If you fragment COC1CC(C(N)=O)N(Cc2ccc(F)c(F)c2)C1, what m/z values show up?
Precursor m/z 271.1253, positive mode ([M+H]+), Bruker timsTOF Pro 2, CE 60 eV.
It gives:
- mid-size peaks: 101.0202 107.0297
- big peaks: 127.0359 [C7H5F2+]
CCS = 157.6
